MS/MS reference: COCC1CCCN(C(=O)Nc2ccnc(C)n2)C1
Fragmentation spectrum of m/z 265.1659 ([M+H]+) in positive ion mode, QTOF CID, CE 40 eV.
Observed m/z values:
above 30% of base peak: [136.0513]
5-30%: [96.0813,98.0970,102.0555,111.0561,124.0764,130.1236]
below 5%: [79.0545,81.0703,93.0456,95.0245,156.1027]
Ion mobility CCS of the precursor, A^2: 161.4
